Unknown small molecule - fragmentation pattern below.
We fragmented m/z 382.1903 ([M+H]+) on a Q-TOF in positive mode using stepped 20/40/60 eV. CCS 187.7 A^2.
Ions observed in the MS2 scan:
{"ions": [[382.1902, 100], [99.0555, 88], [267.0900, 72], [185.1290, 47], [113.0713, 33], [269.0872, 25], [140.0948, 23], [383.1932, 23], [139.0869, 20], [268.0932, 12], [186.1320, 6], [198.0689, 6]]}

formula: C19H28ClN3O3
smiles: CC1(C)COCCN1CCNC(=O)N1CCC(Oc2ccccc2Cl)C1
